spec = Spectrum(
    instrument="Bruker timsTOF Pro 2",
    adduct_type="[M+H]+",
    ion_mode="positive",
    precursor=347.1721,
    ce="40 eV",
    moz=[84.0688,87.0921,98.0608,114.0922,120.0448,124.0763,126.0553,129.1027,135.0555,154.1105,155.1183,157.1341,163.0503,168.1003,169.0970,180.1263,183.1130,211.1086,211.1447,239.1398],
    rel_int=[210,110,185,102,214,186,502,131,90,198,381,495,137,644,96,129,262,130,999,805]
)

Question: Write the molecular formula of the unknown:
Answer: C17H22N4O4
Question: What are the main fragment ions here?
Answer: 211.1447 C11H19N2O2+; 183.1130 C9H15N2O2+; 157.1341 C8H17N2O+; 155.1183 C8H15N2O+; 120.0448 C7H6NO+
Question: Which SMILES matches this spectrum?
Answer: n1oc(CCC(=O)N2CCN(C3CCOC3)CC2)nc1-c1ccco1
